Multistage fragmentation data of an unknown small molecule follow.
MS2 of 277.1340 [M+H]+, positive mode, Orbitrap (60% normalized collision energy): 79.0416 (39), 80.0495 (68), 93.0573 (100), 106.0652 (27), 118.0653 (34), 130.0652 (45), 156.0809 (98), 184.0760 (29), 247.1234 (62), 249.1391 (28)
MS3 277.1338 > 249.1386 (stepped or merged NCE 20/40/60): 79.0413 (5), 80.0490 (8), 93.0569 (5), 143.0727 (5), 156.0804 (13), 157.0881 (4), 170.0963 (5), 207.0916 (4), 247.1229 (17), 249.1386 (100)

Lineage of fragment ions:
C18H17N2O+ -(CO)-> C17H17N2+
formula: C18H16N2O
class: Pyridines and derivatives
name: SC66
smiles: O=C1C(=Cc2ccncc2)CCCC1=Cc1ccncc1
